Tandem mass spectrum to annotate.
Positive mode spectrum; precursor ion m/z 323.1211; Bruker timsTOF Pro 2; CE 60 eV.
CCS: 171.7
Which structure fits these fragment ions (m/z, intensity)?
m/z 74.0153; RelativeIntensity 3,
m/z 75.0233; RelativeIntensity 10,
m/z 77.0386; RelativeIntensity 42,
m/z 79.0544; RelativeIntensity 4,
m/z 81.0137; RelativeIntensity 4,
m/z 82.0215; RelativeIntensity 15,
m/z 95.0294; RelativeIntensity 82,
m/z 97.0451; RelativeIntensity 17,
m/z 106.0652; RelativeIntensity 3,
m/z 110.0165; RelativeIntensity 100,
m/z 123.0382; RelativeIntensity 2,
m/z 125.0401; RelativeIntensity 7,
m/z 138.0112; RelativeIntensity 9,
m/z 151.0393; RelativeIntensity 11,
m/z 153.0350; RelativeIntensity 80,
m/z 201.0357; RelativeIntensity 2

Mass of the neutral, [M+H]+ basis: 323.1211 - 1.0073 = 322.1138 Da
formula_candidates=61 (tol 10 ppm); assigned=C16H16F2N2O3; error=+2.9 ppm; rdbe=9
Diagnostic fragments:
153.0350 C8H6FO2+, loss of C8H11FN2O
151.0393 C8H7O3+, loss of C8H10F2N2
138.0112 C7H3FO2+, loss of C9H14FN2O
125.0401 C7H6FO+, loss of C9H11FN2O2
106.0652 C7H8N+, loss of C9H9F2NO3
79.0544 C6H7+, loss of C10H10F2N2O3
77.0386 C6H5+, loss of C10H12F2N2O3; phenyl
75.0233 C6H3+, loss of C10H14F2N2O3
74.0153 C6H2+, loss of C10H15F2N2O3
Proposed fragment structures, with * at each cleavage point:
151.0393 *Oc1cc(OC)ccc1C(*)=O
106.0652 *Cc1cccc(C)n1
All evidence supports C16H16F2N2O3 with the connectivity COc1ccc(C(=O)NCc2cccc(C)n2)c(OC(F)F)c1.
